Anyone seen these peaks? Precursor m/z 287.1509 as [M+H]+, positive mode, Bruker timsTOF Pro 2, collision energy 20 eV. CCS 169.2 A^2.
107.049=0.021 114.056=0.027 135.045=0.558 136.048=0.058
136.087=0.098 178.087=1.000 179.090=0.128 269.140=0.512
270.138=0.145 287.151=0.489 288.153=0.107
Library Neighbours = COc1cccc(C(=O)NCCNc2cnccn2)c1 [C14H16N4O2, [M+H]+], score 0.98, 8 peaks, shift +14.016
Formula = C15H18N4O2
Fragments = 269.140 C15H17N4O+; 178.087 C10H12NO2+; 135.045 C8H7O2+
Diagnostic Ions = 135.045 = methylenedioxybenzyl or methoxybenzoyl
Smiles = COc1cccc(C(=O)NCCNc2cncc(C)n2)c1
